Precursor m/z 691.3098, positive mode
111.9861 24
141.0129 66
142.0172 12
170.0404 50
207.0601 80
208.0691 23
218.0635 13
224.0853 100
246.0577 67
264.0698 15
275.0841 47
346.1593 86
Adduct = [2M+H]+
Formula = C18H23N3O2S
Fragments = 224.0853 C10H14N3OS+; 207.0601 C10H11N2OS+; 141.0129 C5H5N2OS+
Smiles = Cc1ccc(C)c(OC2CCN(C(=O)c3csc(CN)n3)CC2)c1
Instrument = Bruker timsTOF Pro 2
Collision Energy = 60 eV
Ccs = 271.2
